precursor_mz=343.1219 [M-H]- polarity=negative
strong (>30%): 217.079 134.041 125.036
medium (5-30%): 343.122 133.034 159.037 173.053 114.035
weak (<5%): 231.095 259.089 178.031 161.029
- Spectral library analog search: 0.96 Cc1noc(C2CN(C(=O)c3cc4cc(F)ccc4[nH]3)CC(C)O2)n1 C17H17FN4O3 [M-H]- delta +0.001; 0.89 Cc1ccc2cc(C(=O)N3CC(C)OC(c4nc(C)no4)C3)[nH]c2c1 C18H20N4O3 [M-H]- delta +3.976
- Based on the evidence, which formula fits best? C17H17FN4O3
- Which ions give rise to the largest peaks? 217.079 C12H10FN2O-; 134.041 C8H5FN-; 125.036 C5H5N2O2-
- SMILES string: c1(C)noc(C2CN(C(=O)c3cc4c(F)cccc4[nH]3)CC(C)O2)n1
- Which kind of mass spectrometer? Bruker timsTOF Pro 2
- Energy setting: stepped 20/40/60 eV
- Collision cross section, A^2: 185.3
